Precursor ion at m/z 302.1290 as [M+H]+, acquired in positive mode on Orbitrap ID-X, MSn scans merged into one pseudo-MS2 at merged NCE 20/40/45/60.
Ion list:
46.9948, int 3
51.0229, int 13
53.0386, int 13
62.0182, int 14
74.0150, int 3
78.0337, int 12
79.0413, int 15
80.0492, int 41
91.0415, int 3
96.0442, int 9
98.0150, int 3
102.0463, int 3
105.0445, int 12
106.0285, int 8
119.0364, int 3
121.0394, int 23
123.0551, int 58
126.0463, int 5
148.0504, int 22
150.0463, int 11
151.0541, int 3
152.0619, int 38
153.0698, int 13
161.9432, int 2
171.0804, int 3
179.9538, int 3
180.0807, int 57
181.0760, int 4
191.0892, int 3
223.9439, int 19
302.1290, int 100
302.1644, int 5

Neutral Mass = 301.1215
Precursor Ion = C19H16N3O+
Fragments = 180.0807 C13H10N+, 153.0698 C12H9+, 152.0619 C12H8+, 148.0504 C7H6N3O+, 123.0551 C6H7N2O+, 121.0394 C6H5N2O+, 80.0492 C5H6N+, 79.0413 C5H5N+
Formula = C19H15N3O
Rdbe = 14
Groups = amide; benzene ring; pyridine
Smiles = O=C(NN=Cc1ccc2c3c(cccc13)CC2)c1cccnc1
